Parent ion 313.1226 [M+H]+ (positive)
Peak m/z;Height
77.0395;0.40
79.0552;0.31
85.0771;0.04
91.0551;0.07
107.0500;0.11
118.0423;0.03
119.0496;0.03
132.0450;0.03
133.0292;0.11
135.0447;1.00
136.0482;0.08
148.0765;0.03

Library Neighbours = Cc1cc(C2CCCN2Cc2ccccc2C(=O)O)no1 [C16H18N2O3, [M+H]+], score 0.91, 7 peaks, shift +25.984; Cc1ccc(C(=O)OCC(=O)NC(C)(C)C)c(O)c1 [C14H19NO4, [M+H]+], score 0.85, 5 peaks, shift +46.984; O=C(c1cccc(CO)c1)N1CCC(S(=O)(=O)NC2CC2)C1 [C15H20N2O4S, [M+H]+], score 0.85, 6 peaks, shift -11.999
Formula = C14H20N2O4S
Precursor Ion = C14H21N2O4S+
Fragments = 135.0447 C8H7O2+, 79.0552 C6H7+, 77.0395 C6H5+
Smiles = CC1CN(Cc2ccccc2C(=O)O)CCN1S(C)(=O)=O
Instrument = Bruker timsTOF Pro 2
Collision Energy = 60 eV
Ccs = 168.1
